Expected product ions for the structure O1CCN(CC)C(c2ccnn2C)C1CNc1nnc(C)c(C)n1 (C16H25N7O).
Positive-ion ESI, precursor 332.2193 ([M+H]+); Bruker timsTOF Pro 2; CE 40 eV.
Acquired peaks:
127.054|10; 152.156|11; 162.064|100
